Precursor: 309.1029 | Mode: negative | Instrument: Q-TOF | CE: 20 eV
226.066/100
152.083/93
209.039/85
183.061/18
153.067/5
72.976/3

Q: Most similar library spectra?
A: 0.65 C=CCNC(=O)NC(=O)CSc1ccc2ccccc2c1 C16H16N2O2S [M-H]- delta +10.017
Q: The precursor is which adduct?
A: [M-H]-
Q: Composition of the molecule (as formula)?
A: C13H18N4O3S
Q: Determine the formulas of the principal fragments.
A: 226.066 C9H12N3O2S-; 209.039 C9H9N2O2S-; 183.061 C8H11N2OS-
Q: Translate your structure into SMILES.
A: C=CCNC(=O)NC(=O)CSc1nc(O)cc(CCC)n1
